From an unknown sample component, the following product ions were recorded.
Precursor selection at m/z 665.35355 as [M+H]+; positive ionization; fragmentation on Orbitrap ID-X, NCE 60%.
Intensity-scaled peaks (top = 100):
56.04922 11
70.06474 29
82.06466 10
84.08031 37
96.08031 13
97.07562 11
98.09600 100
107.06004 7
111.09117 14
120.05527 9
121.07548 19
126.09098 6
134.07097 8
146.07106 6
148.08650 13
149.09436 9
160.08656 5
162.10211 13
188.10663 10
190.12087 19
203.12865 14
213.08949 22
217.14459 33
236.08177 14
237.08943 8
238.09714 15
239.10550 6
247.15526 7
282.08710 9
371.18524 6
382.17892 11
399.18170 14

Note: [M+H]+ assumed; M = 665.35355 - 1.0073 = 664.3463 Da.
Filtering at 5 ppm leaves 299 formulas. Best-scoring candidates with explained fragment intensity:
C30H49FN10O2S2 -0.4 ppm, 98%
C36H47F2N6O2P -0.5 ppm, 98%
C37H49FN4O4S +0.6 ppm, 100%
C37H44N8O4 -3.4 ppm, 100%
Result: C37H44N8O4 (-3.4 ppm, RDBE 20). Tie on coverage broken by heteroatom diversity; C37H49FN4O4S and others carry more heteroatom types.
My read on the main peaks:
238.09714 C14H12N3O+, loss of C23H33N5O3
217.14459 C12H17N4+, loss of C25H28N4O4
190.12087 C10H14N4+, loss of C27H31N4O4
121.07548 C7H9N2+, loss of C30H36N6O4
98.09600 C6H12N+, loss of C31H33N7O4
84.08031 C5H10N+, loss of C32H35N7O4
70.06474 C4H8N+, loss of C33H37N7O4
Structural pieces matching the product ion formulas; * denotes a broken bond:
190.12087 *Nc1ccc(N2CCN(*)CC2C)cn1
Matched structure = Fenebrutinib, C37H44N8O4, CC1CN(C2COC2)CCN1c1ccc(Nc2cc(-c3ccnc(N4CCn5c(cc6c5CC(C)(C)C6)C4=O)c3CO)cn(C)c2=O)nc1
What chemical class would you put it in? Piperazines
